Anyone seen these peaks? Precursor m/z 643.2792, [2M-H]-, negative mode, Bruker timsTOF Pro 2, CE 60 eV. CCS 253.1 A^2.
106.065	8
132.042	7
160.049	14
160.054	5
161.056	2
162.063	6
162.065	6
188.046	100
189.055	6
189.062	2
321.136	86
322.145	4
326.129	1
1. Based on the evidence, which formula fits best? C18H18N4O2
2. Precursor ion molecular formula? C36H35N8O4-
3. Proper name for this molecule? N-(2,3-dihydro-1H-inden-5-yl)-2-{5-methyl-7-oxo-4H,7H-pyrazolo[1,5-a]pyrimidin-6-yl}acetamide
4. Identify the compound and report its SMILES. Cc1[nH]c2ccnn2c(=O)c1CC(=O)Nc1ccc2c(c1)CCC2
